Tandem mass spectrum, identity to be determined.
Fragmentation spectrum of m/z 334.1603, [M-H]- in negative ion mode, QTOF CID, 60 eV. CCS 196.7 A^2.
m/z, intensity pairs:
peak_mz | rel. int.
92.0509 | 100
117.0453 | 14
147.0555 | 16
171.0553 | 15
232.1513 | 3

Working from [M-H]-: M = 334.1603 + 1.0073 = 335.1676 Da.
Candidates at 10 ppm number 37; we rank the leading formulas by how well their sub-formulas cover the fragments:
C15H19F2N7 +1.7 ppm, 100%
C17H25N3O2S +2.5 ppm, 100%
C14H21N7O3 -9.0 ppm, 100%
C17H22FN3O3 +9.1 ppm, 100%
NOTE: C17H25N3O2S and C15H19F2N7 tie on coverage -> reporting C17H25N3O2S (+2.5 ppm, RDBE 7)
The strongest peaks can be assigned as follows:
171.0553 C10H7N2O-, loss of C7H17NOS
147.0555 C8H7N2O-, loss of C9H17NOS
117.0453 C7H5N2-, loss of C10H19NO2S
92.0509 C6H6N-, loss of C11H18N2O2S
Product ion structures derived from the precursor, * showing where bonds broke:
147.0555 *CNC(=O)c1ccc(N*)cc1
92.0509 *Nc1ccc(*)cc1
So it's CSC(C)C(=O)Nc1ccc(C(=O)NCCN2CCCC2)cc1, which fits C17H25N3O2S.
